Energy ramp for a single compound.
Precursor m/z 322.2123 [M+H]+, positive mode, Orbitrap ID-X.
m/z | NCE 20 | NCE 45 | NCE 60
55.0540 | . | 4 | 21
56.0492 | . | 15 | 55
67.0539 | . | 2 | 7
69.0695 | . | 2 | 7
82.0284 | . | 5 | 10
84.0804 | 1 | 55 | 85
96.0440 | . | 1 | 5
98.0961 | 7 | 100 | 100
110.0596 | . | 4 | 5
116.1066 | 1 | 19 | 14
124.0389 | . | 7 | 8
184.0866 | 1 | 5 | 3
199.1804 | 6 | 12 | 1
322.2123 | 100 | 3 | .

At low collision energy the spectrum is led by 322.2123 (C17H28N3O3+); at high energy, 98.0961 (C6H12N+) takes over.
Main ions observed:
199.1804 C11H23N2O+; 116.1066 C6H14NO+; 98.0961 C6H12N+; 84.0804 C5H10N+; 56.0492 C3H6N+; 55.0540 C4H7+
Which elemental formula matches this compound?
C17H27N3O3
Compound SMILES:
C(CN1CCCC1)OC1CCN(C(=O)Cc2cc(C)no2)CC1
